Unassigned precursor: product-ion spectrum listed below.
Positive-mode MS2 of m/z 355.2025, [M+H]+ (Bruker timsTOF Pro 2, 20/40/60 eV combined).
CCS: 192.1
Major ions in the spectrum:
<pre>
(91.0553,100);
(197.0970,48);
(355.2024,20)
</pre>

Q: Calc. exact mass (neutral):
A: 354.1943
Q: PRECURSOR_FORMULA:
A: C21H27N2O3+
Q: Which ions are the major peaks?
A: 197.0970 C14H13O+; 91.0553 C7H7+
Q: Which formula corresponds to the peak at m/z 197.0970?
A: C14H13O+
Q: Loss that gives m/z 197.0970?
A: C7H14N2O2
Q: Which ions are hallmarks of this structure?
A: 91.0553 = benzyl/tropylium
Q: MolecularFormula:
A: C21H26N2O3
Q: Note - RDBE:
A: 10
Q: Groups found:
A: amide; alcohol; tertiary amine; benzene ring; piperidine
Q: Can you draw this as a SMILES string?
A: NC(=O)CC1(O)CCCN(Cc2ccc(OCc3ccccc3)cc2)C1
